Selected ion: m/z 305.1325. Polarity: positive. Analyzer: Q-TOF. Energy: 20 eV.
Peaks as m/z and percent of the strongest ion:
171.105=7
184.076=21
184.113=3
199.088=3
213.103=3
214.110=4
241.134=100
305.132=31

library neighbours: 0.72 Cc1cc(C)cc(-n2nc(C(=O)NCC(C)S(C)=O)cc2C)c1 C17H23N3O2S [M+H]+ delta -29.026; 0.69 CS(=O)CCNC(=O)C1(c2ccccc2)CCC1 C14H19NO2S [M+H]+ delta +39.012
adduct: [M+H]+
candidate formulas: C12H23ClF2O4 (-0.2 ppm), C11H23F3N2S2 (-0.8 ppm), C16H20N2O2S (+2.2 ppm), C12H20N2O7 (-6.0 ppm); 42 CHNOPSFCl formulas within 10 ppm
formula: C16H20N2O2S
smiles: c1(C)cc(C(=O)NCCCS(C)=O)c2nccc(C)c2c1
